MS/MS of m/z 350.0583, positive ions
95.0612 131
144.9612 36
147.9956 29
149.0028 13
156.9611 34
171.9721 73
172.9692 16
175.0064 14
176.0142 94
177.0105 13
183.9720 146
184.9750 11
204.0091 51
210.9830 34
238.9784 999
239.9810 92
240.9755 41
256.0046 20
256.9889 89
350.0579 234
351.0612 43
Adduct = [M+H]+
Candidate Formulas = C10H15N5O5S2 (-1.3 ppm), C10H10ClF2N7O3 (+2.4 ppm), C15H13Cl2N5O (+3.7 ppm), C14H17Cl2NO5 (+7.6 ppm), C16H16NO4PS (-7.9 ppm); 110 CHNOPSFCl formulas within 10 ppm
Formula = C15H13Cl2N5O
Fragments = 238.9784 C10H5Cl2N2O+; 210.9830 C9H5Cl2N2+; 144.9612 C6H3Cl2+; 95.0612 C5H7N2+
Name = 1-(3,4-dichlorophenyl)-N-[2-(1H-pyrazol-4-yl)ethyl]-1H-imidazole-4-carboxamide
Smiles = O=C(NCCc1cn[nH]c1)c1cn(-c2ccc(Cl)c(Cl)c2)cn1
Instrument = Bruker timsTOF Pro 2
Collision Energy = 20/40/60 eV combined
Ccs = 185.8
